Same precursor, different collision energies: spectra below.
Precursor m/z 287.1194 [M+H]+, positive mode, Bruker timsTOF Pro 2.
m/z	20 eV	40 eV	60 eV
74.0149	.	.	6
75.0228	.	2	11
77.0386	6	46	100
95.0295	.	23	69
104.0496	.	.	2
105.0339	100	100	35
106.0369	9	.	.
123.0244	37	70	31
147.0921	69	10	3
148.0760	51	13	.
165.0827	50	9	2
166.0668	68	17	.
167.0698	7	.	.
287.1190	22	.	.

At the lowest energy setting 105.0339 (C7H5O+) is the base peak; at the highest, 77.0386 (C6H5+) is.
FRAGMENTS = 166.0668 C9H9FNO+; 165.0827 C9H10FN2+; 148.0760 C9H10NO+; 147.0921 C9H11N2+; 123.0244 C7H4FO+; 105.0339 C7H5O+; 95.0295 C6H4F+; 77.0386 C6H5+
FORMULA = C16H15FN2O2
SMILES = O=C(NCCNC(=O)c1ccc(F)cc1)c1ccccc1
